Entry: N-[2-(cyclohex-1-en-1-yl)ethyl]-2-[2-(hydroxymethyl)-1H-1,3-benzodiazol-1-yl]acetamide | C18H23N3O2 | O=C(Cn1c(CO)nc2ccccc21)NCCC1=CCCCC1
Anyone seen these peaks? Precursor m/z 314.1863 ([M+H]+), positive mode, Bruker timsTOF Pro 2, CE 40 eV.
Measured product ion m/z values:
[79.0556,254] [C6H7+]
[81.0712,182] [C6H9+]
[91.0554,111] [C7H7+]
[107.0863,174] [C8H11+]
[109.1021,344] [C8H13+]
[119.0615,92] [C7H7N2+]
[124.1129,126] [C8H14N+]
[131.0614,560] [C8H7N2+]
[133.0764,214] [C8H9N2+]
[145.0771,999] [C9H9N2+]
[149.0717,243] [C8H9N2O+]
[172.0877,428] [C10H10N3+]
[188.0826,352] [C10H10N3O+]
[189.0666,250] [C10H9N2O2+]
[190.0981,183] [C10H12N3O+]
[202.0982,210] [C11H12N3O+]
[218.0931,97] [C11H12N3O2+]
[239.1552,185]
[296.1770,305] [C18H22N3O+]
CCS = 179.9
